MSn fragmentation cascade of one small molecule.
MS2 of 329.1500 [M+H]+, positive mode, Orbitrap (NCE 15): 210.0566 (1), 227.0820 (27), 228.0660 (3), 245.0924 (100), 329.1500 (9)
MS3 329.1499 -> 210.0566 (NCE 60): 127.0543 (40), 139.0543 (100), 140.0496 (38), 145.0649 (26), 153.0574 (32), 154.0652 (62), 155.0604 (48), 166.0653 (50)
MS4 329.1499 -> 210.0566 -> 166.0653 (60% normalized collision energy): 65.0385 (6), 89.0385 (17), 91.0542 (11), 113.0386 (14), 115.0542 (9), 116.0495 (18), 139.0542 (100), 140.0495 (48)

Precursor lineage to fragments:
C18H21N2O4+ -(C5H13NO2)-> C13H8NO2+ -(CO2)-> C12H8N+
1. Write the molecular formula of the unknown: C18H20N2O4
2. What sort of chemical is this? Pyridinecarboxylic acids and derivatives
3. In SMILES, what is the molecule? CC(C)CC(=O)n1cc(C(N)=O)c(=O)cc1C(O)c1ccccc1
